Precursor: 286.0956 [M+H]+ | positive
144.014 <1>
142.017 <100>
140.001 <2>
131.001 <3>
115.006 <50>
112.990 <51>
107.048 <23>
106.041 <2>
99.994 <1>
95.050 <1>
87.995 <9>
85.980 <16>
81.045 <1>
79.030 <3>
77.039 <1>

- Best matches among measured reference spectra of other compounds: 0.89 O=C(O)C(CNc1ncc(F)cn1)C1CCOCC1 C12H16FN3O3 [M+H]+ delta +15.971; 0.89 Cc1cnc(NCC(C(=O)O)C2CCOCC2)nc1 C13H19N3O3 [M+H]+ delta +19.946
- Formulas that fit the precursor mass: C12H16ClN3O3 (+1.1 ppm), C13H11F4N3 (-2.1 ppm), C7H17Cl2N7O (+4.1 ppm), C10H13ClFN7 (-7.6 ppm), C11H13F2N5S (+8.2 ppm); 29 CHNOPSFCl formulas within 10 ppm
- Empirical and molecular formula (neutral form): C12H16ClN3O3
- SMILES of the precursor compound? O=C(O)C(CNc1ncc(Cl)cn1)C1CCOCC1
- Best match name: 3-[(5-chloropyrimidin-2-yl)amino]-2-(oxan-4-yl)propanoic acid
- Instrument: Bruker timsTOF Pro 2
- Energy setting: 60 eV
- Collision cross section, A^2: 164.6
